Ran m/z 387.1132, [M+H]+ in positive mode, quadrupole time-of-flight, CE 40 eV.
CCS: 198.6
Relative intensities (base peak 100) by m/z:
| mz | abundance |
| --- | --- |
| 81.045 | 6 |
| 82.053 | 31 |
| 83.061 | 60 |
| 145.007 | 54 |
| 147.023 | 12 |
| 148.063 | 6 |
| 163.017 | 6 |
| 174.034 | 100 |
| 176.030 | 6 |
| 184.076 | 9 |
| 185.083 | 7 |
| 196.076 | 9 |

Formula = C18H18N4O4S
Groups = amide; sulfonamide; benzene ring; imidazole
Name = 2-(1-methyl-1H-imidazole-4-sulfonamido)-N-(4-phenoxyphenyl)acetamide
Smiles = Cn1cnc(S(=O)(=O)NCC(=O)Nc2ccc(Oc3ccccc3)cc2)c1
